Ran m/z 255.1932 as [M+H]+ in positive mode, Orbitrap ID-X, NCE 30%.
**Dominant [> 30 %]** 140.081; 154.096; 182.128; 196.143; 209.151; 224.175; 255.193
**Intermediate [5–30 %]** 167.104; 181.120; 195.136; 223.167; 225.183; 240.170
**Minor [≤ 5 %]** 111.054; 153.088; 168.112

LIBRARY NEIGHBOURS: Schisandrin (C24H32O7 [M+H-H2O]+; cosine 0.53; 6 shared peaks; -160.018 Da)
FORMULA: C11H22N6O
FRAGMENTS: 224.175 C10H20N6+; 223.167 C10H19N6+; 209.151 C9H17N6+; 167.104 C6H11N6+; 140.081 C4H8N6+
SMILES: O(C)N(C)c1nc(NCCC)nc(NCCC)n1
